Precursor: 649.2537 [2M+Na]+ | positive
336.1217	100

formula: C18H19NO4
fragments: 336.1217 C18H19NNaO4+
instrument: Bruker timsTOF Pro 2
collision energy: 40 eV
ccs: 261.0
